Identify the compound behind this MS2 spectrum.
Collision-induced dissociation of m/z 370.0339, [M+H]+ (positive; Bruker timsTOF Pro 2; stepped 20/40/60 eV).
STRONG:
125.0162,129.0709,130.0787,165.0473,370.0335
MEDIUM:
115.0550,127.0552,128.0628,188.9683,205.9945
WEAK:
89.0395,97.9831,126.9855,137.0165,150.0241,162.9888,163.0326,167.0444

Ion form [M+H]+; neutral M computed as 370.0339 - 1.0073 = 369.0266.
Candidates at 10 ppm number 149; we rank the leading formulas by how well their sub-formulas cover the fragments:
C13H11N3O8S -0.2 ppm, 100%
C11H13F2N3O5S2 +0.4 ppm, 100%
C16H16ClNO3S2 +1.7 ppm, 100%
Both C16H16ClNO3S2 and C13H11N3O8S account for the product ions equally. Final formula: C16H16ClNO3S2 (+1.7 ppm, RDBE 9).
Identify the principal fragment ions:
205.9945 C6H8NO3S2+, loss of C10H9Cl
165.0473 C10H10Cl+, loss of C6H7NO3S2
130.0787 C10H10+, loss of C6H7ClNO3S2
129.0709 C10H9+, loss of C6H8ClNO3S2
128.0628 C10H8+, loss of C6H9ClNO3S2
125.0162 C7H6Cl+, loss of C9H11NO3S2; chlorobenzyl
115.0550 C9H7+, loss of C7H10ClNO3S2
Substructures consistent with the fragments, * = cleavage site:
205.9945 *NC(=O)c1ccc(S(C)(=O)=O)s1
165.0473 *C1CC(c2cccc(Cl)c2)C1
130.0787 *c1cccc(C2CC(*)C2)c1
129.0709 *c1cccc(C2CC(*)C2)c1
Structure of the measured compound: N-[3-(3-chlorophenyl)cyclobutyl]-5-methanesulfonylthiophene-2-carboxamide, C16H16ClNO3S2, C1(c2cccc(Cl)c2)CC(NC(=O)c2ccc(S(C)(=O)=O)s2)C1.
